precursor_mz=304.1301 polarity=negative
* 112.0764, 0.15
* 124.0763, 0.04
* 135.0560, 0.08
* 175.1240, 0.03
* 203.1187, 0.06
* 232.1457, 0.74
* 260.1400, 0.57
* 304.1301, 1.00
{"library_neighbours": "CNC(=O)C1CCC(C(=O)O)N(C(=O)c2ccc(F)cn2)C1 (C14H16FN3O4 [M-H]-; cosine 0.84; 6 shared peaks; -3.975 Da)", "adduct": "[M-H]-", "candidate_formulas": "C15H19N3O4 (-0.6 ppm), C12H23ClF3NO2 (+1.4 ppm), C13H24NO5P (-6.0 ppm), C13H24FN3S2 (-7.2 ppm); 27 CHNOPSFCl formulas within 10 ppm", "formula": "C15H19N3O4", "fragments": "260.1400 C14H18N3O2-; 232.1457 C13H18N3O-; 203.1187 C12H15N2O-; 135.0560 C7H7N2O-; 124.0763 C7H10NO-; 112.0764 C6H10NO-", "rdbe": "8", "smiles": "CNC(=O)C1CCC(C(=O)O)N(C(=O)c2ncccc2C)C1", "name": "(2S,5S)-5-(methylcarbamoyl)-1-(3-methylpyridine-2-carbonyl)piperidine-2-carboxylic acid", "instrument": "Bruker timsTOF Pro 2", "collision_energy": "20 eV", "ccs": "180.8"}
